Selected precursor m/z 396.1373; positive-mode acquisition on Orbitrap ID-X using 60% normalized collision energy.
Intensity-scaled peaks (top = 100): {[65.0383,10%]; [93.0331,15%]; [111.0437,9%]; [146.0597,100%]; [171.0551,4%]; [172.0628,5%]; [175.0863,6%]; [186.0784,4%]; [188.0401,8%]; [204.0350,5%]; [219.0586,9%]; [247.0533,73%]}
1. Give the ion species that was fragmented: [M+H]+
2. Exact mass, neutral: 395.1304
3. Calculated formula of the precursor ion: C21H22N3O3S+
4. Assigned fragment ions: 247.0533 C12H11N2O2S+; 219.0586 C11H11N2OS+; 146.0597 C9H8NO+; 93.0331 C6H5O+; 65.0383 C5H5+
5. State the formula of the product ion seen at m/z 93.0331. C6H5O+
6. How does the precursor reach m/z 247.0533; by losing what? C9H11NO
7. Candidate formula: C21H21N3O3S
8. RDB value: 13
9. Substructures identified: amide, methoxy, thioether, benzene ring
10. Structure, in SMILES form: COc1ccccc1-n1ccnc(SCC(=O)Nc2cc(C)ccc2C)c1=O
